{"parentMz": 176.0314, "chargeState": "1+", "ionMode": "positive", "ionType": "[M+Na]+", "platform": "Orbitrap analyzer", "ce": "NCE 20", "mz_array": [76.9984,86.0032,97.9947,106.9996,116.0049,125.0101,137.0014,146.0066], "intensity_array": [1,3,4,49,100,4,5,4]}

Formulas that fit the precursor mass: C5H9F2NS (-1.3 ppm), C7H7NO3 (-2.7 ppm)
Suggest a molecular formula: C7H7NO3
